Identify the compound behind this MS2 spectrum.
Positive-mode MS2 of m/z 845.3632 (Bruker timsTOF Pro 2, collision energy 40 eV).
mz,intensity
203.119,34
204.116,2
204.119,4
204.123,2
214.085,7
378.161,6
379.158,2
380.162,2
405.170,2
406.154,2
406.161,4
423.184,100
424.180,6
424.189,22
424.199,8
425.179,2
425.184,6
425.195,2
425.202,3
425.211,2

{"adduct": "[2M+H]+", "neutral_mass": "422.1776", "precursor_ion": "C46H53N8O4S2+", "fragments": "203.119 C12H15N2O+", "formula": "C23H26N4O2S", "rdbe": "13", "groups": "amide, aniline nitrogen, nitrile, benzene ring, thiophene", "smiles": "CC1CC(C(N)=O)c2ccccc2N1CC(=O)Nc1sc2c(c1C#N)CCCCC2"}
